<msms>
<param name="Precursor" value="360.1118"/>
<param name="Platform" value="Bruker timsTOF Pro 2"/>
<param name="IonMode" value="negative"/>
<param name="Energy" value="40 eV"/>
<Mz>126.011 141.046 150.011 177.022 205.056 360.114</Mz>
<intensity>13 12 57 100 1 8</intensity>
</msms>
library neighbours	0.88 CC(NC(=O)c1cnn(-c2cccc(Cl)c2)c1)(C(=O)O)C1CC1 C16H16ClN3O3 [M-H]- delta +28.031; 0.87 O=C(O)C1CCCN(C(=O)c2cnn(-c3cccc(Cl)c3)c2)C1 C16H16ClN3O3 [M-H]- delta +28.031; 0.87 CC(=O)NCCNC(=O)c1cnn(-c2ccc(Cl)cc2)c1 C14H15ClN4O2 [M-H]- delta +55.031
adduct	[M-H]-
formula	C18H20ClN3O3
fragments	177.022 C9H6ClN2-, 141.046 C9H5N2-
smiles	O=C(O)CCC1CCCN(C(=O)c2ccn(-c3cccc(Cl)c3)n2)C1
name	3-{1-[1-(3-chlorophenyl)-1H-pyrazole-3-carbonyl]piperidin-3-yl}propanoic acid
